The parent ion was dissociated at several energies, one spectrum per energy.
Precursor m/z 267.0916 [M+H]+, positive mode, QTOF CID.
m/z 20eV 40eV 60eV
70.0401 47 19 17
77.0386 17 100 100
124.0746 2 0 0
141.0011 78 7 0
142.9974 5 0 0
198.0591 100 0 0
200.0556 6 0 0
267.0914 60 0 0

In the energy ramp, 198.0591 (C9H12NO2S+) starts as the base peak and 77.0386 (C6H5+) ends as it.
1. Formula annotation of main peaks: 198.0591 C9H12NO2S+; 141.0011 C6H5O2S+; 77.0386 C6H5+; 70.0401 C2H4N3+
2. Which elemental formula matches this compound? C11H14N4O2S
3. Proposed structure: CC(Cn1cncn1)NS(=O)(=O)c1ccccc1
